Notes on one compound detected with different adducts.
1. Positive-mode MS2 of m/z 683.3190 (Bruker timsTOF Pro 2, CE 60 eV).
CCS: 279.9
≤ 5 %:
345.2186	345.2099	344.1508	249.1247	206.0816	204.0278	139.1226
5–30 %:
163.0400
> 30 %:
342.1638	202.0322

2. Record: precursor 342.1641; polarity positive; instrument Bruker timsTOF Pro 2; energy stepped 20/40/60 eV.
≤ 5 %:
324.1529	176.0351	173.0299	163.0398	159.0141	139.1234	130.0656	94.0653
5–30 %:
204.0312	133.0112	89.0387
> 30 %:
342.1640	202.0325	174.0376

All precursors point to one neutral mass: 341.1559 from 683.3190 as [2M+H]+, 341.1568 from 342.1641 as [M+H]+.
1. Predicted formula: C19H23N3OS
2. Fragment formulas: from the [M+H]+ precursor, 202.0325 C11H8NOS+; 174.0376 C10H8NS+; 159.0141 C9H5NS+; 139.1234 C8H15N2+; 89.0387 C7H5+
3. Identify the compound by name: rac-4-{4-[(3aR,7aR)-5-methyl-octahydro-1H-pyrrolo[3,4-c]pyridine-2-carbonyl]phenyl}-2-methyl-1,3-thiazole
4. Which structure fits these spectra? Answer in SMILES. Cc1nc(-c2ccc(C(=O)N3CC4CCN(C)CC4C3)cc2)cs1
